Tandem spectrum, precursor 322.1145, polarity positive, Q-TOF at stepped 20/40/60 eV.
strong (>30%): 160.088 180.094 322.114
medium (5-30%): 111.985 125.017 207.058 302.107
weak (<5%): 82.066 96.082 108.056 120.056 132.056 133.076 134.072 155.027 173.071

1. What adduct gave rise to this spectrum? [M+H]+
2. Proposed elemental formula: C14H16FN5OS
3. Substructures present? amide; pyrrolidine; thiazole; pyrimidine
4. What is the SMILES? N1(c2ccncn2)CC(F)CC1CN(C)C(=O)c1cscn1
